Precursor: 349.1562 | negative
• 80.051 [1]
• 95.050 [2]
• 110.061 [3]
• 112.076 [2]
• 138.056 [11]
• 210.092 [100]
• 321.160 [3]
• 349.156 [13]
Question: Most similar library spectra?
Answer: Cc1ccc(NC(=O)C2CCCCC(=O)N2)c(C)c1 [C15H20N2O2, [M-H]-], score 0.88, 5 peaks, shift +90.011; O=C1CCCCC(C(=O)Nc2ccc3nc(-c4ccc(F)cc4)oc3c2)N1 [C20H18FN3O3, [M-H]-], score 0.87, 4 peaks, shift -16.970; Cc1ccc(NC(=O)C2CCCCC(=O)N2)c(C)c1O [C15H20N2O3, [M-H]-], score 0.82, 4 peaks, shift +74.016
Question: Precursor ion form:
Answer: [M-H]-
Question: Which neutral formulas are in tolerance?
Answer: C13H24ClFN6O2 (+0.4 ppm), C21H22N2O3 (+1.2 ppm), C16H25F3N2OS (-1.4 ppm), C15H23N6O2P (+4.2 ppm); 56 CHNOPSFCl formulas within 10 ppm
Question: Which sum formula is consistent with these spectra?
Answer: C21H22N2O3
Question: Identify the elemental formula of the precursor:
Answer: C21H21N2O3-
Question: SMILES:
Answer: C1CCCC(=O)NC1C(=O)Nc1cccc(-c2ccc3c(c2)CCO3)c1
Question: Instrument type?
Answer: Bruker timsTOF Pro 2
Question: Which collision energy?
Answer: 40 eV
Question: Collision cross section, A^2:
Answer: 198.5
